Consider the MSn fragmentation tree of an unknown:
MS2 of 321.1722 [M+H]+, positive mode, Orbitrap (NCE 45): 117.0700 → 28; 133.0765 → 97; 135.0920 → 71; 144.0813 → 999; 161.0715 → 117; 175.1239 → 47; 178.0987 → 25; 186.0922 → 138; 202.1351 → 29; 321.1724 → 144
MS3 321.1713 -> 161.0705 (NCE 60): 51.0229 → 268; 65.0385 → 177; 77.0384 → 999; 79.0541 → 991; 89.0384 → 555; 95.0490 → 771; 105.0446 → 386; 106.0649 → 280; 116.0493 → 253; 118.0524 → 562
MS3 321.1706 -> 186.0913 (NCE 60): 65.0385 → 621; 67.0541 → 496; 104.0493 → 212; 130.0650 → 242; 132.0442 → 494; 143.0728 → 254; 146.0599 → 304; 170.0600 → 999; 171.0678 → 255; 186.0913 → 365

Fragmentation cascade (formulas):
C19H21N4O+ -(C10H12N2)-> C9H9N2O+
Which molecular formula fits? C19H20N4O
SMILES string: O=C(NCCc1c[nH]c2ccccc12)c1ncnc2c1CCCC2
Chemical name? N-[2-(1H-Indol-3-yl)ethyl]-5,6,7,8-tetrahydroquinazoline-4-carboxamide
